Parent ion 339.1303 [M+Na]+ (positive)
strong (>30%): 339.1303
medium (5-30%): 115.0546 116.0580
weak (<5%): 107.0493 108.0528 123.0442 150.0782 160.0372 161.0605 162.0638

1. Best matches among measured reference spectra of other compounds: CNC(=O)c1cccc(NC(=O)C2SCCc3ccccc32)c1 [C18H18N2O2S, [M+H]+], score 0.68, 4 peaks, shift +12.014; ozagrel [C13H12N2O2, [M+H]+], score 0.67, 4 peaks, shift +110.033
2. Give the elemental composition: C17H20N2O4
3. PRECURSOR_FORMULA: C17H20N2NaO4+
4. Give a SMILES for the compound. Cc1ccccc1OCC(=O)NCCCNC(=O)c1ccco1
5. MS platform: Orbitrap ID-X
6. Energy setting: merged NCE 20/45/60
